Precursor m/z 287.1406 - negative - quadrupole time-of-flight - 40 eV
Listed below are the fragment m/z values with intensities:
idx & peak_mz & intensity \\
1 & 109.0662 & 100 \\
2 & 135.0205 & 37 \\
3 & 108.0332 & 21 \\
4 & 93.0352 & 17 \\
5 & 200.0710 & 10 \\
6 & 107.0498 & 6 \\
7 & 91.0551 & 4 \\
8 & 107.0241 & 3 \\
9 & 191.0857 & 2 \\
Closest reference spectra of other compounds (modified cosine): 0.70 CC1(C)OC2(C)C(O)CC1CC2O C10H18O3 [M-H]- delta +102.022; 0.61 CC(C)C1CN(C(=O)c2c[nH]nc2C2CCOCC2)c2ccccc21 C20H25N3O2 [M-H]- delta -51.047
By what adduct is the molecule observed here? [M-H]-
Formula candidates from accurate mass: C16H20N2O3 (+1.7 ppm), C15H25ClO3 (-4.7 ppm), C16H23ClF2 (+7.8 ppm); 19 CHNOPSFCl formulas within 10 ppm
Molecular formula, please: C16H20N2O3
Identify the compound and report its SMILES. CCCn1cc(NC(=O)CCc2ccc(C)o2)ccc1=O
